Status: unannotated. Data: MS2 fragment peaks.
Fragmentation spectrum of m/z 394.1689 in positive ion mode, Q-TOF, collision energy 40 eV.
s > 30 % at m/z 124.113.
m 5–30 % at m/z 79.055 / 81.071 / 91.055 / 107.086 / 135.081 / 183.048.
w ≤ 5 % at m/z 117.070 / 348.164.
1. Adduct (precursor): [M+H]+
2. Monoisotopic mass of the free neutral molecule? 393.1610
3. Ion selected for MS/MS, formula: C20H28NO5S+
4. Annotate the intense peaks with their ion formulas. 183.048 C9H11O2S+, 135.081 C9H11O+, 124.113 C8H14N+, 107.086 C8H11+, 91.055 C7H7+, 81.071 C6H9+, 79.055 C6H7+
5. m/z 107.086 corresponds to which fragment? C8H11+
6. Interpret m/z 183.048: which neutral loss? C11H17NO3
7. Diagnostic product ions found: 91.055 = benzyl/tropylium
8. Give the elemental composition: C20H27NO5S
9. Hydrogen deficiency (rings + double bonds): 8
10. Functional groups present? carboxylic acid, amide, benzene ring, pyrrolidine
11. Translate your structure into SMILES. C(=O)(CS(=O)(=O)CCCc1ccccc1)N1C(C(=O)O)CC2CCCCC21
12. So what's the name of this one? 1-[2-(3-phenylpropanesulfonyl)acetyl]-octahydro-1H-indole-2-carboxylic acid
